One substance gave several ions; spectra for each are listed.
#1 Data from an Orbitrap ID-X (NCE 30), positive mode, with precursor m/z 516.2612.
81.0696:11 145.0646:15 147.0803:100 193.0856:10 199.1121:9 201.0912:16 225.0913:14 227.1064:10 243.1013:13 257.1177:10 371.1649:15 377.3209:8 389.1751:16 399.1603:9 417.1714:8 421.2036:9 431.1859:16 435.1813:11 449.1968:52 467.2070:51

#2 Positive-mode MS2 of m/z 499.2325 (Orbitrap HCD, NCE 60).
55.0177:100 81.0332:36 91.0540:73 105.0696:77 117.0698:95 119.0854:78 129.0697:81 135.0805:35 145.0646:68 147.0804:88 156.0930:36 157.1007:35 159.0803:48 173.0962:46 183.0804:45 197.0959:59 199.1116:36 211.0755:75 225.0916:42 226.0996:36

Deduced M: 498.2274 from 516.2612 as [M+NH4]+, 498.2252 from 499.2325 as [M+H]+.
FORMULA	C28H34O8
FRAGMENTS	from the [M+H]+ precursor, 147.0804 C10H11O+; 129.0697 C10H9+; 119.0854 C9H11+; 117.0698 C9H9+; 55.0177 C3H3O+
CLASS	Triterpenoids
NAME	Deacetylnimbin
SMILES	C1=CC(=O)C2(C)C(C(O)C3OC4CC(c5ccoc5)C(C)=C4C3(C)C2CC(=O)OC)C1(C)C(=O)OC
MAIN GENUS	Azadirachta
